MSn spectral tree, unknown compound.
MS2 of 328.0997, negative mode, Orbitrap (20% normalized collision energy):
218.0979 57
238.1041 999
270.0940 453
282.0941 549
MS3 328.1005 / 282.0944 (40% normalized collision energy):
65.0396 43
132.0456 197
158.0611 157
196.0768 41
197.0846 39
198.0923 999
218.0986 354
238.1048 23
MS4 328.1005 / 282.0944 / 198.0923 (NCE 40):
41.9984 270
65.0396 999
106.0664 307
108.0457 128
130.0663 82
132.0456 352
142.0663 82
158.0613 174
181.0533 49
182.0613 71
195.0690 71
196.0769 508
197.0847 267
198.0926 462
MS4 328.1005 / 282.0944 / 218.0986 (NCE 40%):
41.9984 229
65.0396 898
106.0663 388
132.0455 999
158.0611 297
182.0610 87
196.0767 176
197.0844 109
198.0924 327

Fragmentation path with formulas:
C15H16F2NO5-, minus CH2O2 gives C14H14F2NO3-, minus CH2F2O2 gives C13H12NO-
C15H16F2NO5-, minus CH2O2 gives C14H14F2NO3-, minus CHFO2 gives C13H13FNO-
adduct: [M+HCOO]-
formula: C14H15F2NO3
smiles: c1cc(CC(=O)O)cc(NC(=O)C2(C(C)(F)F)CC2)c1
